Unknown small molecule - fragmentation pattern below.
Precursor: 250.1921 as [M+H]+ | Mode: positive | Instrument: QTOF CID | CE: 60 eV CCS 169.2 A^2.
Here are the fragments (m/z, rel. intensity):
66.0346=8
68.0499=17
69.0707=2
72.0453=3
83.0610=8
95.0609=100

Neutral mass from [M+H]+: 250.1921 - 1.0073 = 249.1848 Da.
We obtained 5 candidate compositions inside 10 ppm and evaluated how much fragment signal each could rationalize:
C11H24FN3O2 -1.7 ppm, 9%
C14H23N3O +2.9 ppm, 100%
C12H28NO2P -3.8 ppm, 76%
C13H28ClNO -4.5 ppm, 0%
C7H20FN9 +9.0 ppm, 20%
C12H28NO2P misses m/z 83.0610; C14H23N3O gets it as C4H7N2+.
Going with C14H23N3O here - most fragments fit it, +2.9 ppm off, RDBE 5.
Fragment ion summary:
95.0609 C5H7N2+, loss of C9H17NO
83.0610 C4H7N2+, loss of C10H17NO
68.0499 C4H6N+, loss of C10H18N2O
66.0346 C4H4N+, loss of C10H20N2O
Candidate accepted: CCCC1CCCC1C(=O)NCc1c[nH]nc1C, C14H23N3O.
